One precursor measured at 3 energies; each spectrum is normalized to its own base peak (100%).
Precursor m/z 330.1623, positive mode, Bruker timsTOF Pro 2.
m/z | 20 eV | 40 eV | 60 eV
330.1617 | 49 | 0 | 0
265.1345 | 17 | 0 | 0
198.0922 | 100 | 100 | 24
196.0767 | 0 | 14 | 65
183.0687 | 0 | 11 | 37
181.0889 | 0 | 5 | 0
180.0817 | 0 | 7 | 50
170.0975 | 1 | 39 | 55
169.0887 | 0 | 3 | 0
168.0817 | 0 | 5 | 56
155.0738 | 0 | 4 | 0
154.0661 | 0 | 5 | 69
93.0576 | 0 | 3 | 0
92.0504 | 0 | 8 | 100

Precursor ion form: [M+H]+. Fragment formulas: 180.0817 C10H11FNO+, 168.0817 C9H11FNO+. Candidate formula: C18H20FN3O2. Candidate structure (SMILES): c1ccc(OCc2ccccn2)cc1CN1CC(F)CC1C(N)=O.
